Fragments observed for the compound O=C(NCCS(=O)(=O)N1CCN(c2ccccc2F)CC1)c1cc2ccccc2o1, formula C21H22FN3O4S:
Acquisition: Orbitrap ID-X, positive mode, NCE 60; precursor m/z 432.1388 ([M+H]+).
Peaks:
252.0324:0.02[C11H10NO4S+] 188.0706:0.13[C11H10NO2+] 181.1135:0.17[C10H14FN2+] 145.0283:1.00[C9H5O2+]
138.0712:0.19[C8H9FN+]
